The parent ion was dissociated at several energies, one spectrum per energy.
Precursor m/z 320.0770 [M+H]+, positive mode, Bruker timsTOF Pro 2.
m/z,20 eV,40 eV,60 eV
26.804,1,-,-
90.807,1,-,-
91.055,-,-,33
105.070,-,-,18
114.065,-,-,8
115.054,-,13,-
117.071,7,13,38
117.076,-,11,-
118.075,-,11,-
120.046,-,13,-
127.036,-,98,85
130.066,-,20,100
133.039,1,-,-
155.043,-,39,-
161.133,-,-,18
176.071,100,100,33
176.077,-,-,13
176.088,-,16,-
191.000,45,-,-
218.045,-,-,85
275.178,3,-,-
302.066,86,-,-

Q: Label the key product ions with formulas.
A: 302.066 C13H14F2NO3S+, 127.036 C7H5F2+
Q: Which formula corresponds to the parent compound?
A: C13H15F2NO4S
Q: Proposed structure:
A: Cc1ccc(S(=O)(=O)NC2CCC(C(=O)O)C2)c(F)c1F
Q: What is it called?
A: rac-(1R,3S)-3-(2,3-difluoro-4-methylbenzenesulfonamido)cyclopentane-1-carboxylic acid
